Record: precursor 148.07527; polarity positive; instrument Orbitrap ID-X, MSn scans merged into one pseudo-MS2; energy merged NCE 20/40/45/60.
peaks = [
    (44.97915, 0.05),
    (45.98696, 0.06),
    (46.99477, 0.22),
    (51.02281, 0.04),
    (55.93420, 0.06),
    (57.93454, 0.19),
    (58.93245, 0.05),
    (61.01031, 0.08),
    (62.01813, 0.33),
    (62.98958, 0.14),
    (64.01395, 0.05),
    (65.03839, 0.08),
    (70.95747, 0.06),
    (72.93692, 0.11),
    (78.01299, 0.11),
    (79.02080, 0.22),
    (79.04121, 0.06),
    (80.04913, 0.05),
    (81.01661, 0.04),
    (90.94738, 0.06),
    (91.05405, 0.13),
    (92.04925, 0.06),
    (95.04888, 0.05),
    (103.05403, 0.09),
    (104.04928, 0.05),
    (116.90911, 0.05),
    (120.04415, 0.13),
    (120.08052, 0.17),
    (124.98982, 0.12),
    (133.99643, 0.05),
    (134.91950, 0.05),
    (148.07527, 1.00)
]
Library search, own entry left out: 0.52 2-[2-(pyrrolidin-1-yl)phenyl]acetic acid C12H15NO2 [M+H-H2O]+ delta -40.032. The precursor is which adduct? [M+H-H2O]+. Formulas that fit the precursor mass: C9H11NO2 (-2.5 ppm), C4H12ClN5 (+2.6 ppm). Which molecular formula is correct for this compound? C9H11NO2. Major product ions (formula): 120.08052 C8H10N+; 120.04415 C7H6NO+; 104.04928 C7H6N+; 103.05403 C8H7+; 92.04925 C6H6N+; 91.05405 C7H7+; 80.04913 C5H6N+; 79.04121 C5H5N+. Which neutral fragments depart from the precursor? CO (carbon monoxide) to 120.08052; C2H4 (ethylene) to 120.04415. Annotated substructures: carboxylic acid. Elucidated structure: O=C(O)c1ccn2c1CCCC2. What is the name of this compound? 5,6,7,8-tetrahydroindolizine-1-carboxylic acid.
